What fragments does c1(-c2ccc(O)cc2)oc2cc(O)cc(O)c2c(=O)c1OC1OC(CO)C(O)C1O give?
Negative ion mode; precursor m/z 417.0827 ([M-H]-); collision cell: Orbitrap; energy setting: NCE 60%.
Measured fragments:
tall (> 30 %) at m/z 227.0342	255.0286 [C14H7O5-].
medium (5–30 %) at m/z 229.0498	284.0312 [C15H8O6-].
short (≤ 5 %) at m/z 107.0138	135.0087	163.0037 [C8H3O4-]	185.0604	187.0397	211.0394	256.0364 [C14H8O5-]	257.0444 [C14H9O5-]	267.0651 [C16H11O4-]	285.0389 [C15H9O6-].
